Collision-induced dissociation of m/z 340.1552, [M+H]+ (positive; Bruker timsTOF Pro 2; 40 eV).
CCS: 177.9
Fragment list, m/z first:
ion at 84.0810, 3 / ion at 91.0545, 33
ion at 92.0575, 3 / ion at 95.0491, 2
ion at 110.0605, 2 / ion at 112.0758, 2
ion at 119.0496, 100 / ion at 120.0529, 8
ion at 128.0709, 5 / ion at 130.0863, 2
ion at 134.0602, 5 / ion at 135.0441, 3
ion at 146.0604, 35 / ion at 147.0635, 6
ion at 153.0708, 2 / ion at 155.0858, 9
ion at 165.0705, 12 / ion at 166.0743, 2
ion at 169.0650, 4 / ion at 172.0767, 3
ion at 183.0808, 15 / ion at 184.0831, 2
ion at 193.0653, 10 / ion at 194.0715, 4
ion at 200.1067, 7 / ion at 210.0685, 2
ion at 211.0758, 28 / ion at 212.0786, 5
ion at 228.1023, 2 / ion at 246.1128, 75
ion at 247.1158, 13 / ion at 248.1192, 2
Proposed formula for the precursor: C20H22NO4+
Precursor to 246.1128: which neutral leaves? C6H6O
Key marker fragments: 91.0545 = benzyl/tropylium
From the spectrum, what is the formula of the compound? C20H21NO4
Top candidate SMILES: O=C(O)C1CCCN(C(=O)c2ccccc2COc2ccccc2)C1
